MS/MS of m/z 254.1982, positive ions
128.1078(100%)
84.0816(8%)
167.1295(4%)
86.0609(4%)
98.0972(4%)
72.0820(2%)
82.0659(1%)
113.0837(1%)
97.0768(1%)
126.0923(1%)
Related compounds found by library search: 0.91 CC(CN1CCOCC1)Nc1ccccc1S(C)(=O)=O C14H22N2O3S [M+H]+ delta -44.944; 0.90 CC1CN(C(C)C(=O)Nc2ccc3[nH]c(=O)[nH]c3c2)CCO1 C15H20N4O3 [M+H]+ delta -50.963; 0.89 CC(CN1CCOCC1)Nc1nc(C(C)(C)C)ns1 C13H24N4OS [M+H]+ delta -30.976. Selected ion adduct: [M+H]+. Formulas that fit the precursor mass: C9H24FN5O2 (-1.9 ppm), C12H23N5O (+2.6 ppm). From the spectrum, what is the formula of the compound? C12H23N5O. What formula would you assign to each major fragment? 167.1295 C8H15N4+, 128.1078 C7H14NO+, 98.0972 C6H12N+, 86.0609 C4H8NO+, 84.0816 C5H10N+. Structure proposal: CC(CN1CCOCC1)N(C)Cc1cn(C)nn1. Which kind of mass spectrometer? Bruker timsTOF Pro 2. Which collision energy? 40 eV. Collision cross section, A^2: 155.4.
